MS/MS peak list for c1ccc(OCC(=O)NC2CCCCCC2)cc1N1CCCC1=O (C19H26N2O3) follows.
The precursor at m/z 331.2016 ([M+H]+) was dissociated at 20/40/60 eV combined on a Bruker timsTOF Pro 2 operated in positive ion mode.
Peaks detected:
mz,intensity
235.109,100
178.087,63
331.202,19
190.087,17
122.061,16
162.092,13
218.082,12
69.034,6
105.034,3
217.098,3
106.065,3
134.061,3
